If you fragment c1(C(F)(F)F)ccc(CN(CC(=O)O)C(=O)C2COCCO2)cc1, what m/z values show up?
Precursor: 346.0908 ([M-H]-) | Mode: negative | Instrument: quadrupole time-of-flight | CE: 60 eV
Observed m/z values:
Product m/z I(rel)
94.0280     130
145.0267    1000
148.0574    311
151.0244    143
153.0508    173
159.0422    368
164.0309    677
168.0634    332
193.0339    217
194.0412    214
202.0502    121
238.0474    220
Ion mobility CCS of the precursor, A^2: 195.1
